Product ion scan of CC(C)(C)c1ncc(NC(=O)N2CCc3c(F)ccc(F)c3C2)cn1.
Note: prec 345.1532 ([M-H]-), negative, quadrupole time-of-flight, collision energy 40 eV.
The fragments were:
135.0802, int 94
148.0563, int 28
150.1036, int 1000
CCS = 189.7
